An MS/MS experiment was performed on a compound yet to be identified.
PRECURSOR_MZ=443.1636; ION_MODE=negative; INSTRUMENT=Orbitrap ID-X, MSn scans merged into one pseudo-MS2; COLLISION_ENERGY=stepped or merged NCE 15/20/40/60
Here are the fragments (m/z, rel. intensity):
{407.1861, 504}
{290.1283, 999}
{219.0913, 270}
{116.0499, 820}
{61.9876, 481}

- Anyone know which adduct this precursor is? [M+Cl]-
- Give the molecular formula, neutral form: C26H24N4O
- Predicted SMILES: c1ccc2c(c1)ccn2CCC(=O)NC(Cc1ccccc1)c1nc2ccccc2[nH]1
